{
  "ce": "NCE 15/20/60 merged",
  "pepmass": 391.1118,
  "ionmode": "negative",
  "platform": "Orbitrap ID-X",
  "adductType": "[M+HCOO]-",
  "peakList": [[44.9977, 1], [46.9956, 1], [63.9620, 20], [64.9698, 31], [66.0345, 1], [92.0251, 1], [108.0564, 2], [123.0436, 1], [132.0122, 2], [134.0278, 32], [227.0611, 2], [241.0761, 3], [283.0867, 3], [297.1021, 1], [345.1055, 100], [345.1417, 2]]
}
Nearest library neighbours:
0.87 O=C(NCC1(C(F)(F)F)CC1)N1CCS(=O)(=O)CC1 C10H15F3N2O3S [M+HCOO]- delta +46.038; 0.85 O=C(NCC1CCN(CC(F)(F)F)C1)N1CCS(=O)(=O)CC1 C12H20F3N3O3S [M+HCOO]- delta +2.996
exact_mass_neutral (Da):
346.1133
Neutral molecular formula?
C13H22N4O3S2
Give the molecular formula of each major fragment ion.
345.1055 C13H21N4O3S2-; 134.0278 C4H8NO2S-; 64.9698 HO2S-; 63.9620 O2S-
Which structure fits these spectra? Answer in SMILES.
CSCC(C)(O)CNc1ccc(S(=O)(=O)NCC2CC2)nn1
